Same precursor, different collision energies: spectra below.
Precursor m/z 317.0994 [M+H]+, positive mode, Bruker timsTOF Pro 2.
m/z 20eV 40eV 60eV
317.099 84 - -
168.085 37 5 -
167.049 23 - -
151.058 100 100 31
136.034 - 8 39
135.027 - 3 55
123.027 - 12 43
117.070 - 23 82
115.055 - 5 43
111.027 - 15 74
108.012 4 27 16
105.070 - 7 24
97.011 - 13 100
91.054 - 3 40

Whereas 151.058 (C9H11S+) is the most intense fragment under gentle conditions, 97.011 (C5H5S+) prevails under harsh ones.
Q: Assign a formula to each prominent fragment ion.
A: 168.085 C9H14NS+, 151.058 C9H11S+, 136.034 C8H8S+, 135.027 C8H7S+, 123.027 C7H7S+, 111.027 C6H7S+, 108.012 C2H6NO2S+, 97.011 C5H5S+
Q: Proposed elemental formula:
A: C13H20N2O3S2
Q: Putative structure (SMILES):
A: CCC1c2ccsc2CCN1C(=O)CCNS(C)(=O)=O
Q: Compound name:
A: N-(3-{4-ethyl-4H,5H,6H,7H-thieno[3,2-c]pyridin-5-yl}-3-oxopropyl)methanesulfonamide
